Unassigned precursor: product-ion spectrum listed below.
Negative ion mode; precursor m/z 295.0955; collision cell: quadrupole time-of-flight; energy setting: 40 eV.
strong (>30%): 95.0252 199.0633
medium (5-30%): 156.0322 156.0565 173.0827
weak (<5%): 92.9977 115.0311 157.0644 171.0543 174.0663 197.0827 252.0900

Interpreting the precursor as [M-H]- gives M = 295.0955 + 1.0073, i.e. 296.1028 Da.
Elemental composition C14H12N6O2 (+2.0 ppm, RDBE 12), picked from 43 formulas within 10 ppm.
Interpretation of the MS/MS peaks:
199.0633 C10H7N4O-, loss of C4H4N2O
173.0827 C9H9N4-, loss of C5H2N2O2
156.0565 C9H6N3-, loss of C5H5N3O2
95.0252 C4H3N2O-, loss of C10H8N4O
For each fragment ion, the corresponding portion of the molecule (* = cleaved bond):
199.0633 *C(=O)Nc1cccc(-c2n[nH]c(C)n2)c1
173.0827 *Nc1cccc(-c2n[nH]c(C)n2)c1
156.0565 *c1cccc(-c2n[nH]c(C)n2)c1
95.0252 *c1ccc(=O)[nH]n1
Output: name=N-[3-(5-methyl-1H-1,2,4-triazol-3-yl)phenyl]-6-oxo-1,6-dihydropyridazine-3-carboxamide; formula=C14H12N6O2; smiles=Cc1nc(-c2cccc(NC(=O)c3ccc(=O)[nH]n3)c2)n[nH]1
